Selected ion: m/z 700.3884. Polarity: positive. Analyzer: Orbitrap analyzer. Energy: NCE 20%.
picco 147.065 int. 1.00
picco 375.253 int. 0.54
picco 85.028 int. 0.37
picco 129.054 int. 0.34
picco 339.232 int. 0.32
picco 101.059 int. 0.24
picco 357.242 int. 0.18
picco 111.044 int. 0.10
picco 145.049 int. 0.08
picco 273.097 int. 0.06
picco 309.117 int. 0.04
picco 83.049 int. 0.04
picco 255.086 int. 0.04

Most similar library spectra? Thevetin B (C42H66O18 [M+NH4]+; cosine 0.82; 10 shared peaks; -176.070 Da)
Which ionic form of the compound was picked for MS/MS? [M+NH4]+
Which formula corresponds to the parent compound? C35H54O13
Write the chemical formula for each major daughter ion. 375.253 C23H35O4+, 147.065 C6H11O4+, 85.028 C4H5O2+
Class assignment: Lipids and lipid-like molecules > Steroids and steroid derivatives > Steroid lactones
Compound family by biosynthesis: Terpenoids; Steroids; Cardenolides
Resolved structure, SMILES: CC1OC(OC2CCC3(C)C(CCC4C3CCC3(C)C(C5=CC(=O)OC5)CCC43O)C2)C(OC2OC(CO)C(O)C(O)C2O)C(O)C1O
Where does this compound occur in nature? Digitalis lanata
